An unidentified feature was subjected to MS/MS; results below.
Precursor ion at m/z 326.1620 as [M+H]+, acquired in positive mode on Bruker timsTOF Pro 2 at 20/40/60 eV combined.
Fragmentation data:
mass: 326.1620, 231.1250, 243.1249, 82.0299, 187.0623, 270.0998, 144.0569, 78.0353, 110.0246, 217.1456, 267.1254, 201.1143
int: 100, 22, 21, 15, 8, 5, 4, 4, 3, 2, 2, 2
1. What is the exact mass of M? 325.1539
2. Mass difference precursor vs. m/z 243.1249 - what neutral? C4H5NO
3. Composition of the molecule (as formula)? C17H19N5O2
4. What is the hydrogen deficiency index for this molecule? 11
5. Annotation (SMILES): Cc1cc(C(=O)Nc2cc(C(C)(C)C)nn2-c2ccccn2)on1
